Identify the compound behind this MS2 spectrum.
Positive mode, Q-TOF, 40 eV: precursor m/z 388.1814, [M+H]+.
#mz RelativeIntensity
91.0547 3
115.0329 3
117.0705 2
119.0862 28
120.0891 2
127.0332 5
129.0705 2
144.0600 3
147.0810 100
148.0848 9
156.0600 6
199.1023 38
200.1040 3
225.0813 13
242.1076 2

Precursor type [M+H]+; M(neutral) = 388.1814 - 1.0073 = 387.1741 Da.
Elemental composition C19H25N5O2S (+3.2 ppm, RDBE 10), picked from 80 formulas within 10 ppm.
Breaking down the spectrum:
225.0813 C9H13N4OS+, loss of C10H13NO
199.1023 C8H15N4S+, loss of C11H11NO2
156.0600 C6H10N3S+, loss of C13H16N2O2
147.0810 C10H11O+, loss of C9H15N5OS
127.0332 C5H7N2S+, loss of C14H19N3O2
119.0862 C9H11+, loss of C10H15N5O2S
115.0329 C4H7N2S+, loss of C15H19N3O2
Fragment-to-structure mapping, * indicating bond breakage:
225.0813 *C(=O)N1CCN(c2nc(CC)ns2)CC1
199.1023 *N1CCN(c2nc(CC)ns2)CC1
147.0810 *C1CCOc2c(C)cccc21
115.0329 *c1nc(CC)ns1
What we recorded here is 4-(3-ethyl-1,2,4-thiadiazol-5-yl)-N-[(4R)-8-methyl-3,4-dihydro-2H-1-benzopyran-4-yl]piperazine-1-carboxamide, with formula C19H25N5O2S and SMILES C(C)c1nsc(N2CCN(C(=O)NC3CCOc4c(C)cccc43)CC2)n1.
